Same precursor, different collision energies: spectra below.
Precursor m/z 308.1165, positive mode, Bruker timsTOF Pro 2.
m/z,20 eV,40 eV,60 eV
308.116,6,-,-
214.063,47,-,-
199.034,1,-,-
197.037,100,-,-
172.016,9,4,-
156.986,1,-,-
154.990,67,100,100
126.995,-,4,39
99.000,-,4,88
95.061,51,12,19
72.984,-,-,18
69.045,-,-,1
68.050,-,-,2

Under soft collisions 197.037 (C10H10ClO2+) leads; under hard collisions 154.990 (C7H4ClO2+) leads.
1. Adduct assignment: [M+H]+
2. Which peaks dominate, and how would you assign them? 214.063 C10H13ClNO2+, 197.037 C10H10ClO2+, 154.990 C7H4ClO2+, 126.995 C6H4ClO+, 99.000 C5H4Cl+, 95.061 C5H7N2+
3. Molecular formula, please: C15H18ClN3O2
4. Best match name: 2-chloro-4-(propan-2-yloxy)-N-[1-(1H-pyrazol-3-yl)ethyl]benzamide
5. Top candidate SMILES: CC(C)Oc1ccc(C(=O)NC(C)c2cc[nH]n2)c(Cl)c1
